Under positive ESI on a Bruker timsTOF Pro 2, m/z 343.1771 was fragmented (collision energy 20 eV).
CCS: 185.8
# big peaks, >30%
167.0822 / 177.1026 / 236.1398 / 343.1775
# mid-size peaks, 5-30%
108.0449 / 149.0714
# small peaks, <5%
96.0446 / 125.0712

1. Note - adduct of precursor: [M+H]+
2. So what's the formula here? C18H22N4O3
3. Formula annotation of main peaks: 236.1398 C12H18N3O2+, 177.1026 C10H13N2O+, 167.0822 C8H11N2O2+
4. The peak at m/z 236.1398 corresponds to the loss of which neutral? C6H5NO
5. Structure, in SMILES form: CC(=O)NCc1cc(OC2CCN(C(=O)c3[nH]ccc3C)C2)ccn1
6. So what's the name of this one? N-[(4-{[1-(3-methyl-1H-pyrrole-2-carbonyl)pyrrolidin-3-yl]oxy}pyridin-2-yl)methyl]acetamide
